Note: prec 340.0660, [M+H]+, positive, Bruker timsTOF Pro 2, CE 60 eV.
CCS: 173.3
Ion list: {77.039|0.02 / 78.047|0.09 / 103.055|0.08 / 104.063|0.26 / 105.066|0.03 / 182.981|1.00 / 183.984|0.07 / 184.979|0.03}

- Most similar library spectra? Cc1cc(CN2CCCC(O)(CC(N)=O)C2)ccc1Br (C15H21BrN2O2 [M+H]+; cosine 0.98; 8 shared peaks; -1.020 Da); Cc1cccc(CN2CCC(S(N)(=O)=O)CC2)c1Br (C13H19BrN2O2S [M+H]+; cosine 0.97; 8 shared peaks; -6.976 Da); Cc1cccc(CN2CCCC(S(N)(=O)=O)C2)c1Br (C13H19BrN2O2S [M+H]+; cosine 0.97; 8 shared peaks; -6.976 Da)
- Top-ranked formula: C14H18BrN3O2
- Going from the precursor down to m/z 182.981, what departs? C6H11N3O2
- What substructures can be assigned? amide, urea, benzene ring, pyrrolidine, aryl bromide
- Structural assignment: c1(Br)ccc(CC(=O)NC2CCN(C(N)=O)C2)c(C)c1
